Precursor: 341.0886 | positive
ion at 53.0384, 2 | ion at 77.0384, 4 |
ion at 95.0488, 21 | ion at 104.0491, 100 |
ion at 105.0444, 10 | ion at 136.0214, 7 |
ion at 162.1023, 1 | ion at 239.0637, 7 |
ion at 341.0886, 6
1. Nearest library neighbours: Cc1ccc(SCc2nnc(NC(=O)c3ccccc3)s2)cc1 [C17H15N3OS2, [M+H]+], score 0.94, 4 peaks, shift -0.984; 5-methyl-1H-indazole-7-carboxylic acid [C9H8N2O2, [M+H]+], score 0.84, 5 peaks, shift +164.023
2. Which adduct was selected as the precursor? [M+H]+
3. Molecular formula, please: C17H16N4S2
4. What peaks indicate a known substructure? 77.0384 = phenyl
5. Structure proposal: CN(C)N=C1SC(=Nc2ccccc2)C(=Nc2ccccc2)S1
6. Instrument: Orbitrap ID-X
7. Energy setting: stepped or merged NCE 15/20/60
